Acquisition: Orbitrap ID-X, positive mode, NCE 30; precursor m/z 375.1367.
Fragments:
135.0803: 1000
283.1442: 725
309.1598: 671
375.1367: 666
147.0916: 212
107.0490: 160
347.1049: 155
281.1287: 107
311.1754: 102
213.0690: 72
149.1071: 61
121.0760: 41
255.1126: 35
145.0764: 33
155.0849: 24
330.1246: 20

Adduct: [M+H]+
Formula: C19H22N2O4S
Smiles: c1(NC(=O)Cc2ccc(OCC)cc2)ccc(N2CCCS2(=O)=O)cc1
